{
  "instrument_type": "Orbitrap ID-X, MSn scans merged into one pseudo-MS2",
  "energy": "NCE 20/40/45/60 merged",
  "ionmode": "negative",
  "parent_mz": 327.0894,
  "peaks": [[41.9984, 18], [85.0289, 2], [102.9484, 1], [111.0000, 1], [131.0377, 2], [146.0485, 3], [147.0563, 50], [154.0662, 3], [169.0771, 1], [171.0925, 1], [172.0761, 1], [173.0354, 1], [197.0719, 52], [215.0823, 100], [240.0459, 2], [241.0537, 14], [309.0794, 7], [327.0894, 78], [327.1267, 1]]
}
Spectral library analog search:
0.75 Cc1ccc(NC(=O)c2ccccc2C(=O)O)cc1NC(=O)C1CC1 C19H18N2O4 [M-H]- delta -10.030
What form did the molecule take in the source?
[M-H]-
Possible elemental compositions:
C12H18F2O8 (-0.9 ppm), C18H17ClN2O2 (-3.6 ppm), C13H14F2N4O4 (-5.0 ppm); 38 CHNOPSFCl formulas within 5 ppm
Which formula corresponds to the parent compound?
C18H17ClN2O2
Fragment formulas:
215.0823 C12H11N2O2-; 197.0719 C12H9N2O-; 147.0563 C8H7N2O-
Which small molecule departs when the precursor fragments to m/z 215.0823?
C6H5Cl
Propose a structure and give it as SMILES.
Cc1c(NC(=O)c2cccc(Cl)c2)cccc1NC(=O)C1CC1
